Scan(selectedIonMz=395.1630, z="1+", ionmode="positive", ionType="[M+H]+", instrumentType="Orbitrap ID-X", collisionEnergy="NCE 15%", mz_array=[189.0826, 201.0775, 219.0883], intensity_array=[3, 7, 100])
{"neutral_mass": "394.1554", "formula": "C20H19FN6O2", "smiles": "O=C(NO)c1cnc(N2CC3C(C2)C3NCc2ccc3cc(F)ccc3n2)nc1", "name": "Nanatinostat"}
